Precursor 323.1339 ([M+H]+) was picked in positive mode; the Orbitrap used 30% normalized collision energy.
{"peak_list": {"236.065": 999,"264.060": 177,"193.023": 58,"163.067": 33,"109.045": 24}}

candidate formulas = C15H19FN4OS (+0.8 ppm), C11H22ClF3N2O3 (-1.5 ppm), C10H19F5N4S (+4.9 ppm); 26 CHNOPSFCl formulas within 5 ppm
formula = C15H19FN4OS
diagnostic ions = 109.045 = fluorobenzyl
smiles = c1(Cc2nnc(N(C)CC(=O)NC(C)C)s2)ccc(F)cc1
name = 2-({5-[(4-fluorophenyl)methyl]-1,3,4-thiadiazol-2-yl}(methyl)amino)-N-(propan-2-yl)acetamide
